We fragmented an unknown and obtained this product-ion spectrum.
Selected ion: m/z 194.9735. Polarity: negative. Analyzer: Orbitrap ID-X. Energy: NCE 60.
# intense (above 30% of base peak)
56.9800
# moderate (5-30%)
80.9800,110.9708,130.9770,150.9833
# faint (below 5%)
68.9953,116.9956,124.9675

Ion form [M-H]-; neutral M computed as 194.9735 + 1.0073 = 195.9808.
With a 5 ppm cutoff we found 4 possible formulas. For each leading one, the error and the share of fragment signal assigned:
C5H6Cl2N2O2 +0.7 ppm, 5%
C6H3F3O2S +1.0 ppm, 100%
C4H6ClN2O3P +1.6 ppm, 5%
C9H5FS2 -4.6 ppm, 85%
The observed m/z 130.9770 matches C5HF2S-, which is contained in C6H3F3O2S and absent from C9H5FS2.
C6H3F3O2S (+1.0 ppm, RDBE 4) gives the best fit to the product ions.
Proposed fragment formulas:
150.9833 C5H2F3S-, loss of carbon dioxide (CO2)
130.9770 C5HF2S-, loss of CHFO2
110.9708 C5FS-, loss of CH2F2O2
80.9800 C4HS-, loss of C2HF3O2
Likely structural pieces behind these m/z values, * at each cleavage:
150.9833 *c1ccc(C(F)(F)F)s1
80.9800 *c1ccc(*)s1
Hence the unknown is O=C(O)c1ccc(C(F)(F)F)s1, corresponding to C6H3F3O2S.
